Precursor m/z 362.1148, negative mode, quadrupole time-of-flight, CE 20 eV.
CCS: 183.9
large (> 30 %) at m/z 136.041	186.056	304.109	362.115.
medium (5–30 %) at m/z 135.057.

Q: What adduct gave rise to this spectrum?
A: [M-H]-
Q: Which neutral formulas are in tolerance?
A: C20H17N3O4 (+0.5 ppm), C17H21ClF3NO2 (+2.2 ppm), C16H21F3NO3P (+2.6 ppm); 96 CHNOPSFCl formulas within 10 ppm
Q: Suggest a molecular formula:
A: C20H17N3O4
Q: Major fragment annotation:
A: 186.056 C11H8NO2-, 136.041 C7H6NO2-, 135.057 C7H7N2O-
Q: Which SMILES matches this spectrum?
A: NC(=O)c1ccc(NC(=O)COc2cccc(Oc3ccccn3)c2)cc1
Q: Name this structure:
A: 4-{2-[3-(pyridin-2-yloxy)phenoxy]acetamido}benzamide
